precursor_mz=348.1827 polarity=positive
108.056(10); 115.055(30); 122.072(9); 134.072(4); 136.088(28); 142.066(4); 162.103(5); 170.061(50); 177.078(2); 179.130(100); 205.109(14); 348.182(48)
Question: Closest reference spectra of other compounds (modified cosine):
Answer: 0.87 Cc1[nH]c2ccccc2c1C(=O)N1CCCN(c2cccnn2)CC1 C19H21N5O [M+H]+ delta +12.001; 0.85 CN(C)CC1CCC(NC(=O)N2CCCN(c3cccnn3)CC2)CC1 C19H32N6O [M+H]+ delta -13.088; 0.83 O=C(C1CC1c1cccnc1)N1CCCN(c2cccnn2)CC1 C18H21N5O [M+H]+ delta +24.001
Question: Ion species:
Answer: [M+H]+
Question: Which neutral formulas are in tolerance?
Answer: C17H22FN5O2 (-0.9 ppm), C20H21N5O (+2.3 ppm), C12H22F5N5O (+2.8 ppm), C15H27FN3O3P (-5.7 ppm), C9H23F2N7O5 (+7.3 ppm); 39 CHNOPSFCl formulas within 10 ppm
Question: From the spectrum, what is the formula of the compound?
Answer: C20H21N5O
Question: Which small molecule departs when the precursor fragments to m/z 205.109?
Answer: C10H9N
Question: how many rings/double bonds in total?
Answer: 13
Question: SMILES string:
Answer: O=C(c1ccc(-c2ccccc2)[nH]1)N1CCCN(c2cccnn2)CC1
Question: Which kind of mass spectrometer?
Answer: Bruker timsTOF Pro 2
Question: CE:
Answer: 20/40/60 eV combined
Question: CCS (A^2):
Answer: 181.5
